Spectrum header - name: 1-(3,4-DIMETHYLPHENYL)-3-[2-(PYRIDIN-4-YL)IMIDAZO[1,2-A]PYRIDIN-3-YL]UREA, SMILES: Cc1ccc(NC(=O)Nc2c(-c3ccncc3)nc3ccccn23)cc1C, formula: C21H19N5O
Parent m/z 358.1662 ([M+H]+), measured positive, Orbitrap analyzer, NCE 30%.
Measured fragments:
Tall [over 30%]: [237.0770 [C13H9N4O+]]
Medium [5 to 30%]: [358.1658 [C21H20N5O+]; 211.0979 [C12H11N4+]; 122.0962 [C8H12N+]]
